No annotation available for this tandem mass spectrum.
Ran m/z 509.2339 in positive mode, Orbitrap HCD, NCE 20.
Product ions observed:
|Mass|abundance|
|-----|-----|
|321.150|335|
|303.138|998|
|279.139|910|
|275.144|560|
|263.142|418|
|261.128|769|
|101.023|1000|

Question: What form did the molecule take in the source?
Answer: [M+H]+
Question: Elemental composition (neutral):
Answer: C27H34F2O7
Question: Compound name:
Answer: difluprednate
Question: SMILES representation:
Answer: CCCC(=O)OC1(C(=O)COC(C)=O)CCC2C3CC(F)C4=CC(=O)C=CC4(C)C3(F)C(O)CC21C
